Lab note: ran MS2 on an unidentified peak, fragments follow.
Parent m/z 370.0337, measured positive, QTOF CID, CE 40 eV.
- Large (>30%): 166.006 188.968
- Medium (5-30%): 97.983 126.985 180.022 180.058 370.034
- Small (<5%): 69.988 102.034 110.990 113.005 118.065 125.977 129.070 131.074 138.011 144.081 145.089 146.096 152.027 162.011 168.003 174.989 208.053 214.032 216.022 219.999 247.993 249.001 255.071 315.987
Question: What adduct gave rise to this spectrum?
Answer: [M+H]+
Question: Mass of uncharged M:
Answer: 369.0260
Question: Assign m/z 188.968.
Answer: C6H5O3S2+
Question: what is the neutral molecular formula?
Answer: C16H16ClNO3S2
Question: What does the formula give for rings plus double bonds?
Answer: 9
Question: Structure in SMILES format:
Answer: CS(=O)(=O)c1ccc(C(=O)N2CCCCc3cc(Cl)ccc32)s1
